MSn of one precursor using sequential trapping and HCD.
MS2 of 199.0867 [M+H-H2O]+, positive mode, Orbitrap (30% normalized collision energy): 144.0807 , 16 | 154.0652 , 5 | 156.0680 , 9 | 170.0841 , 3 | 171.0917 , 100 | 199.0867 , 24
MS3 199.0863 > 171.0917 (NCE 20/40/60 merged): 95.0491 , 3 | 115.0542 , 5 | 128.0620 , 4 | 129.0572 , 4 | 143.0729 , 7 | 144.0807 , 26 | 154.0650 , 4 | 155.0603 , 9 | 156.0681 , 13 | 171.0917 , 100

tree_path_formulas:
C12H11N2O+ -(CO)-> C11H11N2+
{"formula": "C12H12N2O2", "smiles": "c1(C2CC2C(=O)O)nn(C)c2ccccc12"}
